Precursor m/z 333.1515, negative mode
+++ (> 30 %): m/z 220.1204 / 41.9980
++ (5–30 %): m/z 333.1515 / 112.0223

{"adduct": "[M-H]-", "neutral_mass": "334.1576", "formula": "C15H22N6OS", "diagnostic_ions": "41.9980 = cyanate", "smiles": "CCNc1cc(NCCNC(=O)c2sc(C)nc2C)nc(C)n1", "instrument": "Orbitrap ID-X", "collision_energy": "NCE 20%"}
